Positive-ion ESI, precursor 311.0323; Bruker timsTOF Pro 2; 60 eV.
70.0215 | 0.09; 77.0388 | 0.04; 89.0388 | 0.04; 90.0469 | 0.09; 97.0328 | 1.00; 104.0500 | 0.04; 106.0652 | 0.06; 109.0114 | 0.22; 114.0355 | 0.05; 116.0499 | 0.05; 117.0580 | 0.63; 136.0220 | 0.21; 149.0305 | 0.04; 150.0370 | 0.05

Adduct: [M+H]+
Candidate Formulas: C13H11FN2O2S2 (+1.4 ppm), C6H14ClF2N4O2PS (+6.0 ppm), C10H15O7PS (-8.3 ppm); 92 CHNOPSFCl formulas within 10 ppm
Formula: C13H11FN2O2S2
Fragments: 150.0370 C8H8NS+, 136.0220 C7H6NS+, 116.0499 C8H6N+, 106.0652 C7H8N+, 90.0469 C7H6+
Smiles: O=S(=O)(c1cncc(F)c1)N1CCSc2ccccc21
